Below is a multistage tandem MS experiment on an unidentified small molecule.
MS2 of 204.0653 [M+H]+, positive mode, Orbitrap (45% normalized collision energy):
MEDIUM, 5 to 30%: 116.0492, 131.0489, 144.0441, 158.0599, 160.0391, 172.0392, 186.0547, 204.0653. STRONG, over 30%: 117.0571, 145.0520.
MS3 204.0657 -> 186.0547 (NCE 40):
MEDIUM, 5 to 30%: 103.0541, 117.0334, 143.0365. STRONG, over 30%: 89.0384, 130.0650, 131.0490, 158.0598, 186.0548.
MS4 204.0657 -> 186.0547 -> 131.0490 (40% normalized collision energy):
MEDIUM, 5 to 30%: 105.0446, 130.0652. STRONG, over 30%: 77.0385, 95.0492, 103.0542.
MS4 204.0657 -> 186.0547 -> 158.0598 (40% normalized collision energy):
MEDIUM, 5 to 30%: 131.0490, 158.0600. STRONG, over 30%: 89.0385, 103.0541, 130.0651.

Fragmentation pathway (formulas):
C11H10NO3+ -(H2O)-> C11H8NO2+ -(C2HNO)-> C9H7O+
C11H10NO3+ -(H2O)-> C11H8NO2+ -(CO)-> C10H8NO+
1. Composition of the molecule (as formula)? C11H9NO3
2. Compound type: Isoquinolines and derivatives
3. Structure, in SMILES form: Cn1cc(C(=O)O)c2ccccc2c1=O
